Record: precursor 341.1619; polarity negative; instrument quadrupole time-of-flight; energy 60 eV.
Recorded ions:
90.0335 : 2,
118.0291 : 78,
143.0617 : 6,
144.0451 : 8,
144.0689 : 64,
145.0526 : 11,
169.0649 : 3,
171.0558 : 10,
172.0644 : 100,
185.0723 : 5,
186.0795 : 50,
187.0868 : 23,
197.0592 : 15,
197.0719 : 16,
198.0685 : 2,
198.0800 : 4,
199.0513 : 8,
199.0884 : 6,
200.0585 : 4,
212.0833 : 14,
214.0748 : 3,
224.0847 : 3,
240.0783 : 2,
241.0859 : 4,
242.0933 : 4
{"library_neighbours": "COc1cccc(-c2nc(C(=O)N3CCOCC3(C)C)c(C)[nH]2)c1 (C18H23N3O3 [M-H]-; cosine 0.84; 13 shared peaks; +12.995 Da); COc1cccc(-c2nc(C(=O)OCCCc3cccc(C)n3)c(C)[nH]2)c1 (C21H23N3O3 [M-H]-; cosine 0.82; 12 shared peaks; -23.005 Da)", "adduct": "[M-H]-", "neutral_mass": "342.1692", "formula": "C18H22N4O3", "fragments": "197.0719 C12H9N2O-, 187.0868 C11H11N2O-, 186.0795 C11H10N2O-, 172.0644 C10H8N2O-, 144.0689 C9H8N2-", "rdbe": "10", "smiles": "c1(-c2nc(C(=O)N3CCCNC(=O)C3C)c(C)[nH]2)cccc(OC)c1"}
